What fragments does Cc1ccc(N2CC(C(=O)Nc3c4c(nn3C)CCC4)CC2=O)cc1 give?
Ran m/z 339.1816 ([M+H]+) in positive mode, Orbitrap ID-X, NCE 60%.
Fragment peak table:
55.018 (rel. int. 7) "C3H3O+"
120.081 (rel. int. 48) "C8H10N+"
121.076 (rel. int. 7) "C7H9N2+"
138.102 (rel. int. 35) "C7H12N3+"
139.086 (rel. int. 7)
150.102 (rel. int. 4) "C8H12N3+"
192.113 (rel. int. 100) "C10H14N3O+"
220.108 (rel. int. 10) "C11H14N3O2+"
